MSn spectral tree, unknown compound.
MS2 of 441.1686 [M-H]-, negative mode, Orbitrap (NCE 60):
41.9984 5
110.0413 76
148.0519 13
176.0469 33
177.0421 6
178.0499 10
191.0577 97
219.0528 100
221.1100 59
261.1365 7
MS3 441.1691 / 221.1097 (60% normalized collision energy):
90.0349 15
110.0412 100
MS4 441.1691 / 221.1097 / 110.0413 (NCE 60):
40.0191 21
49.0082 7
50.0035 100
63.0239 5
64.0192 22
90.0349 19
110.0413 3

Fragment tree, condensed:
C21H22FN6O4-, minus C9H8N4O3 gives C12H14FN2O-, minus C6H9NO gives C6H5FN-
Question: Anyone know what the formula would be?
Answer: C21H23FN6O4
Question: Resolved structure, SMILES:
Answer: O=C(Nc1cccc(F)c1)C1CCN(C(=O)CCc2nc3c([nH]2)c(=O)[nH]c(=O)n3C)CC1
